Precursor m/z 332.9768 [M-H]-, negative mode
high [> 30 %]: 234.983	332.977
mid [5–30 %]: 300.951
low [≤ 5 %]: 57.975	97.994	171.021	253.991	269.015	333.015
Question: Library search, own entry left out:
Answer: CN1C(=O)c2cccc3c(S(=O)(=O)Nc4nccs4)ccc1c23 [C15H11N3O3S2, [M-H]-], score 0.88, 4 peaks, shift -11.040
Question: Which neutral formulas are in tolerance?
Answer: C13H7F4O2PS (+0.1 ppm), C7H7ClF3N4O4P (-1.4 ppm), C11H11ClN2O4S2 (-2.4 ppm), C11H3ClN6O5 (-3.8 ppm); 55 CHNOPSFCl formulas within 5 ppm
Question: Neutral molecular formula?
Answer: C11H11ClN2O4S2
Question: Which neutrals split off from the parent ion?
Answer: CH4O (methanol) to 300.951
Question: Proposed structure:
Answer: COc1cc(S(=O)(=O)Nc2nccs2)c(OC)cc1Cl
Question: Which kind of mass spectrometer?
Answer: Orbitrap ID-X
Question: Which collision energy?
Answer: 20% (normalized)
